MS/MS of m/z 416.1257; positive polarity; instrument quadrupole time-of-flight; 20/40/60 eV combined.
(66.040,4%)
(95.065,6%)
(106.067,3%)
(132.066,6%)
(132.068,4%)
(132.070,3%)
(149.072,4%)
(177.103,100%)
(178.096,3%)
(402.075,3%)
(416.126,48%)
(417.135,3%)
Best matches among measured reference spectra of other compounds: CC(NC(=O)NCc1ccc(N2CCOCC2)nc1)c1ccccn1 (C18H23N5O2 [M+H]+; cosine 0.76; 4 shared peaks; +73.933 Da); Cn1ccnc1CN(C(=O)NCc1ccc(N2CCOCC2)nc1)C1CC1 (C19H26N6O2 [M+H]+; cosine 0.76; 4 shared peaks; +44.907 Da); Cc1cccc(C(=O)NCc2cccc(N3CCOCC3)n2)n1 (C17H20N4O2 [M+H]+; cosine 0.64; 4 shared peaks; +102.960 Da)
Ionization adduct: [M+Na]+
What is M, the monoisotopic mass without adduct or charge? 393.1358
Formula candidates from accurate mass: C11H29ClN5O4PS (-0.4 ppm), C18H23N3O5S (+1.6 ppm), C13H28ClNO10 (-9.4 ppm); 129 CHNOPSFCl formulas within 10 ppm
Which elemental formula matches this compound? C18H23N3O5S
Structure, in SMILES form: COc1ccc(S(=O)(=O)NCc2ccc(N3CCOCC3)nc2)cc1OC
